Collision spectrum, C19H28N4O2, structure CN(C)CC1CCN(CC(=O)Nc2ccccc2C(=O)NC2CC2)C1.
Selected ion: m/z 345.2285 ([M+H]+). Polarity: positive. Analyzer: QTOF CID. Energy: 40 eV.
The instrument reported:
243.1138[0.28] 189.0661[0.03] 141.1391[0.07] 132.0452[0.11] 98.0974[1.00] 96.0818[0.63] 94.0664[0.03] 84.0817[0.05]
CCS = 191.8
